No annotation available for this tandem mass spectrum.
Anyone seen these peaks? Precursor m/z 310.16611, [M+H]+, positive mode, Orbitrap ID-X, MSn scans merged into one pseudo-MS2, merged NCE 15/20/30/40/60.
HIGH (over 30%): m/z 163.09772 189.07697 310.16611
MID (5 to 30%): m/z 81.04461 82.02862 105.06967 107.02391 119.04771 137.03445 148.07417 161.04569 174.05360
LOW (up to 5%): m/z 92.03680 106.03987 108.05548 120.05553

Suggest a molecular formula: C17H19N5O. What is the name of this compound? 3-{2-ETHYL-[1,2,4]TRIAZOLO[1,5-A]PYRIDIN-8-YL}-1-(2-PHENYLETHYL)UREA. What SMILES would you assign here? CCc1nc2c(NC(=O)NCCc3ccccc3)cccn2n1.
